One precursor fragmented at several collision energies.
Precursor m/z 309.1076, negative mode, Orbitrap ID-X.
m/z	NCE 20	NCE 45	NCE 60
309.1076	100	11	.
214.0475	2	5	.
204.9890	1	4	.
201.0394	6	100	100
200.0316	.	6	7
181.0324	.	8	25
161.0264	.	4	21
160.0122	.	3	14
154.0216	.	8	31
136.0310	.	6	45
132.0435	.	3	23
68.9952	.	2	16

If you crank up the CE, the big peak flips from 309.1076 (C13H12F3N6-) to 201.0394 (C7H4F3N4-).
Which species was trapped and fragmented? [M-H]-. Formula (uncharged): C13H13F3N6. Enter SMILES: Cn1cc(CCNc2nccn3nc(C(F)(F)F)cc23)cn1.
